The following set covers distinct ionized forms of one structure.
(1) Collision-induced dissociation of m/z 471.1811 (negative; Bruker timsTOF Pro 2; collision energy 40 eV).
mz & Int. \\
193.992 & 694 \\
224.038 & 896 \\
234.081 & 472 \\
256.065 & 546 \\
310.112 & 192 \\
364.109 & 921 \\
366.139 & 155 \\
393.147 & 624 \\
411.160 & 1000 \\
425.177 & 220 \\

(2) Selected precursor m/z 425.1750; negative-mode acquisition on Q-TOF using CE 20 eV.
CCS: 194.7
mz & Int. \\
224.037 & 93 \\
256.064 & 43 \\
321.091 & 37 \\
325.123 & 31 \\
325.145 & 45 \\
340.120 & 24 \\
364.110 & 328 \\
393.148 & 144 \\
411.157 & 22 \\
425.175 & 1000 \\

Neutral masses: 426.1829 from 471.1811 as [M+HCOO]-, 426.1823 from 425.1750 as [M-H]-.
formula: C20H30N2O6S
fragments: from the [M-H]- precursor, 393.148 C19H25N2O5S-, 364.110 C17H20N2O5S-, 325.123 C15H21N2O4S-, 321.091 C15H17N2O4S-, 256.064 C11H14NO4S-
smiles: CCC(=O)NCc1cc(S(=O)(=O)N2CC(C)(C)OC3(CCOC3)C2)ccc1OC
